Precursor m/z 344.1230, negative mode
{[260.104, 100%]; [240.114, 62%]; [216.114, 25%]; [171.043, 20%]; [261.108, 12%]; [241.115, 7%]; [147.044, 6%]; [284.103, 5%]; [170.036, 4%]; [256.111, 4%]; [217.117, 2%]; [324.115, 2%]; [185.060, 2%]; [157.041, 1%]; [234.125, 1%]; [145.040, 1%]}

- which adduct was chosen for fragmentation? [M-H]-
- Formulas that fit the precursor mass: C15H18F3N3O3 (+0.7 ppm), C9H19F3N7O2P (+3.7 ppm), C14H23ClF3NO3 (-4.6 ppm), C17H19N3O5 (-6.4 ppm), C11H14F3N9O (+8.5 ppm); 67 CHNOPSFCl formulas within 10 ppm
- Deduce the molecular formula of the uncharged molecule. C15H18F3N3O3
- Peak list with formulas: 284.103 C15H14N3O3-, 260.104 C13H14N3O3-, 240.114 C14H14N3O-, 216.114 C12H14N3O-
- Predicted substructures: carboxylic acid, amide, pyridine, piperidine, trifluoromethyl
- Structural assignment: O=C(CC(F)(F)F)NCC1CCCN(c2cccc(C(=O)O)n2)C1
- Instrument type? Bruker timsTOF Pro 2
- CE: 40 eV
- CCS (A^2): 185.5
